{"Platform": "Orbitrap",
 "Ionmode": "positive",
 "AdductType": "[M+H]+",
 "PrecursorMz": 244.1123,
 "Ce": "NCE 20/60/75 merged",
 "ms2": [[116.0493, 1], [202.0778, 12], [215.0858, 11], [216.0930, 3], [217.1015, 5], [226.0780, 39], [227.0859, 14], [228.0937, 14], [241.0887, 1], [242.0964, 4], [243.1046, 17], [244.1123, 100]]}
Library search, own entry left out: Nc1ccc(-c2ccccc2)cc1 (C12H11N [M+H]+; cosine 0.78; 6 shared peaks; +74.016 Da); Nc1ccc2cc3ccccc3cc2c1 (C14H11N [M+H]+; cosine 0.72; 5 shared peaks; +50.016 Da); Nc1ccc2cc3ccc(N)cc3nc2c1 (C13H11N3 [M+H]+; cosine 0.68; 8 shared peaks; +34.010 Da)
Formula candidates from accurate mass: C18H13N (+0.9 ppm), C10H14F5N (+1.6 ppm), C10H17N3O2S (+3.6 ppm), C15H14FNO (-3.8 ppm), C7H16ClF2N5 (-5.0 ppm); 8 CHNOPSFCl formulas within 5 ppm
Chemical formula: C18H13N
Can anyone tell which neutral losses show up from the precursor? H3N (ammonia) to 227.0859
Name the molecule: 6-Chrysenamine
Inferred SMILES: Nc1cc2c3ccccc3ccc2c2ccccc12
